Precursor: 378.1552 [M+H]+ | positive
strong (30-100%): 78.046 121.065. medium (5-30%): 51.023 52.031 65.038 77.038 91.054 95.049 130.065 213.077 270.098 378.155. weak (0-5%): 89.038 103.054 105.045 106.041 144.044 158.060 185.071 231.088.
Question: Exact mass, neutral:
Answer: 377.1488
Question: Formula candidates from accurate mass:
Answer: C19H23NO7 (+1.3 ppm), C17H25F2NO4S (+1.8 ppm), C20H19N5O3 (-2.3 ppm), C15H27F4NOS2 (+2.4 ppm), C14H25Cl2N7O (-4.9 ppm); 47 CHNOPSFCl formulas within 5 ppm
Question: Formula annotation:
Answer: C20H19N5O3
Question: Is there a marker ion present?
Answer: 121.065 = methoxybenzyl; 91.054 = benzyl/tropylium; 77.038 = phenyl
Question: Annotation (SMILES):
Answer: COc1ccc(Cn2c(=O)n(C)c(=O)c3c(Nc4ccccc4)[nH]nc32)cc1
Question: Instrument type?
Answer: Orbitrap ID-X, MSn scans merged into one pseudo-MS2
Question: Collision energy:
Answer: stepped or merged NCE 20/30/40/60
